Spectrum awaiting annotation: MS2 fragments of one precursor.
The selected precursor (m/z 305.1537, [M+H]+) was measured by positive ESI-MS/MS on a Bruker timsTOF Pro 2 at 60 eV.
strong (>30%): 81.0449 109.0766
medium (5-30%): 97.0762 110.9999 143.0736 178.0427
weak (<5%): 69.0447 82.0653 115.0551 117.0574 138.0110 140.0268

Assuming [M+H]+, what neutral mass results? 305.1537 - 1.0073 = 304.1464 Da.
There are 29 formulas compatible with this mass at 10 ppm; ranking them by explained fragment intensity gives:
C16H21ClN4 +3.1 ppm, 100%
C14H17FN6O +5.4 ppm, 100%
C11H18F2N6O2 +1.6 ppm, 99%
C12H22FN4O2P -0.1 ppm, 97%
Candidate C16H21ClN4 preferred (+3.1 ppm, RDBE 8); candidates such as C14H17FN6O achieve the same coverage only with more heteroatom kinds.
Here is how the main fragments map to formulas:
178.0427 C10H9ClN+, loss of C6H13N3
143.0736 C10H9N+, loss of C6H13ClN3
140.0268 C7H7ClN+, loss of C9H15N3
138.0110 C7H5ClN+, loss of C9H17N3
110.9999 C6H4Cl+, loss of C10H18N4
109.0766 C6H9N2+, loss of C10H13ClN2
97.0762 C5H9N2+, loss of C11H13ClN2
81.0449 C4H5N2+, loss of C12H17ClN2
69.0447 C3H5N2+, loss of C13H17ClN2
Fragmentation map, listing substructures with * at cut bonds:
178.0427 *C1CCN(c2cccc(Cl)c2)C1
143.0736 *c1cccc(N2CCC(*)C2)c1
110.9999 *c1cccc(Cl)c1
109.0766 *Cc1nccn1CC
Answer: C16H21ClN4, CCn1ccnc1CNC1CCN(c2cccc(Cl)c2)C1
